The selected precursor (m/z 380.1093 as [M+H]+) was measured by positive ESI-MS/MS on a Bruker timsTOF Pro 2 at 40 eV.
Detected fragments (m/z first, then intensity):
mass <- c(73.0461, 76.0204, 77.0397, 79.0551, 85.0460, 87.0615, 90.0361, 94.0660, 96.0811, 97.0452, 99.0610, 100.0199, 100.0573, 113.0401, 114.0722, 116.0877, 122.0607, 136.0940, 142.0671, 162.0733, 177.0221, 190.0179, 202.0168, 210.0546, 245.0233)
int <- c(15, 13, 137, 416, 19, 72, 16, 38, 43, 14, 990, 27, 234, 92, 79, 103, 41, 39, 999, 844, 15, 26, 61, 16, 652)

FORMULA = C17H16ClF2N5O
SMILES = N#Cc1cc(Cl)ccc1-n1ccc(NC(=O)N2CCCC(F)(F)CC2)n1
